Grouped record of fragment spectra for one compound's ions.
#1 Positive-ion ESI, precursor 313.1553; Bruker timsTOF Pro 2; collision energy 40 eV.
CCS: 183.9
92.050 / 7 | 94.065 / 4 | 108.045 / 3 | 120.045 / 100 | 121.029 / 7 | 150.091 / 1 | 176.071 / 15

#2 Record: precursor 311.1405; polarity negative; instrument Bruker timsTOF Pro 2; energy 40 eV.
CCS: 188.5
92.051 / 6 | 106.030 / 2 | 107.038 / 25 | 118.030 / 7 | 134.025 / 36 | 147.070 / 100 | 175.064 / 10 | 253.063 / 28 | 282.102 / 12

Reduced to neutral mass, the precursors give 312.1480 from 313.1553 as [M+H]+, 312.1478 from 311.1405 as [M-H]-.
Which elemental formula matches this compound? C18H20N2O3
Annotate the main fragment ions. from the [M+H]+ precursor, 176.071 C10H10NO2+; 121.029 C7H5O2+; 120.045 C7H6NO+; 94.065 C6H8N+; 92.050 C6H6N+
Structure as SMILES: CCOc1ccc(NC(=O)c2ccc(NC(=O)CC)cc2)cc1
